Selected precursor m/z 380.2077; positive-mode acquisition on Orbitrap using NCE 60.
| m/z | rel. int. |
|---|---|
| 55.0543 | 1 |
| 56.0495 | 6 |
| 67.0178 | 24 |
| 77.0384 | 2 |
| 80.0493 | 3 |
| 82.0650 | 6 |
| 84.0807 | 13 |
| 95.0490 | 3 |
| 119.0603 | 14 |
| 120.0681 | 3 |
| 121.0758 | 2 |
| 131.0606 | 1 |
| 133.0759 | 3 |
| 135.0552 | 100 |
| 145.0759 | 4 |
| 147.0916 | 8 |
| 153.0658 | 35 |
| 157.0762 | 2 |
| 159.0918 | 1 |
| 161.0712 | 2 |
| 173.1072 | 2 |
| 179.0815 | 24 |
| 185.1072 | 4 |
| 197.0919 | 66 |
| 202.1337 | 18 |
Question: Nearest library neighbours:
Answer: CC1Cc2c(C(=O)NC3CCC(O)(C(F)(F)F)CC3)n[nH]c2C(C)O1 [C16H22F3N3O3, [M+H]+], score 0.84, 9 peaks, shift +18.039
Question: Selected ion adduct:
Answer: [M+H]+
Question: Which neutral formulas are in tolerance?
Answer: C17H30FNO7 (-0.5 ppm), C21H25N5O2 (-1.1 ppm), C16H25F4N5O (+2.4 ppm), C16H28F3N5S (-3.5 ppm); 22 CHNOPSFCl formulas within 5 ppm
Question: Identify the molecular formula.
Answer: C21H25N5O2
Question: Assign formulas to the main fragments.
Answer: 153.0658 C7H9N2O2+; 135.0552 C7H7N2O+; 67.0178 C4H3O+
Question: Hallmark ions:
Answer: 84.0807 = tetrahydropyridinium (piperidine type)
Question: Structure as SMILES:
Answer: CC1Cc2c(C(=O)N3CCC(c4c[nH]c5ncccc45)CC3)n[nH]c2C(C)O1
